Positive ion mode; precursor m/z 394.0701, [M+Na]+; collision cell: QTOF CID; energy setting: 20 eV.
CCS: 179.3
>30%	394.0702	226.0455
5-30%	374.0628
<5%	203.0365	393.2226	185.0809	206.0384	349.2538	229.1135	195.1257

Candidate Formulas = C17H16F3NO3S (+1.6 ppm), C16H15F2NO7 (-2.1 ppm), C17H14ClN5O3 (+6.4 ppm), C10H16F6N3O3P (-6.7 ppm), C9H17F4N3O6S (+9.3 ppm); 133 CHNOPSFCl formulas within 10 ppm
Formula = C17H16F3NO3S
Neutral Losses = FH (hydrogen fluoride) to 374.0628
Rdbe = 9
Smiles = S1(=O)(=O)C(c2ccccc2)CCN1Cc1cc(F)ccc1OC(F)F
